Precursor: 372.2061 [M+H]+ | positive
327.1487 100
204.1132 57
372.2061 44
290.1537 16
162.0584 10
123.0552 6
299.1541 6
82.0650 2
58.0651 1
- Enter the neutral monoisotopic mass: 371.1991
- Formula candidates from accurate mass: C16H29N5O3S (-0.8 ppm), C14H31FN3O5P (+0.8 ppm), C16H35ClNO4P (-1.1 ppm), C14H23F2N9O (-1.5 ppm); 23 CHNOPSFCl formulas within 5 ppm
- So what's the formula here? C16H29N5O3S
- Neutral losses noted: C2H7N (dimethylamine or ethylamine) to 327.1487
- Putative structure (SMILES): CCN(C1CCN(C(=O)C(c2cncn2C)N(C)C)CC1)S(C)(=O)=O
- Instrument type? Orbitrap ID-X
- Energy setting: 20% (normalized)
